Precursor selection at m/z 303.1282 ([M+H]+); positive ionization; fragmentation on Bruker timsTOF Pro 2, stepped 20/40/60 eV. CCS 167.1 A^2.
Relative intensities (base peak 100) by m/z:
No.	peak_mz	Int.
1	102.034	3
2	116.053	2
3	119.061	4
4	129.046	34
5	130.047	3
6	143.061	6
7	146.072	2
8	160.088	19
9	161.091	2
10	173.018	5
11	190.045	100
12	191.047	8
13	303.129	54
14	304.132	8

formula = C15H18N4OS
smiles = c1(N)nc(CSC2CCCCNC2=O)nc2ccccc12
